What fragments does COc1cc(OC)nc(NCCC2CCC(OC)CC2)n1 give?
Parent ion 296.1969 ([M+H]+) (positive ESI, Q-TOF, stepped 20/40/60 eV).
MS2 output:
strong (>30%): 168.0775 [C7H10N3O2+] 264.1716 [C14H22N3O2+] 296.1980 [C15H26N3O3+]
medium (5-30%): 81.0706 [C6H9+] 100.0399 139.0508 [C6H7N2O2+] 156.0773 [C6H10N3O2+]
weak (<5%): 69.0456
